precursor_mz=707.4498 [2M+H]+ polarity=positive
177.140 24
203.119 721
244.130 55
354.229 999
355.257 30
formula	C20H27N5O
smiles	C1CCCCN(c2ccc(C(=O)N3CCCC(c4ccn[nH]4)C3)cn2)C1
instrument	Bruker timsTOF Pro 2
collision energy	stepped 20/40/60 eV
ccs	263.8
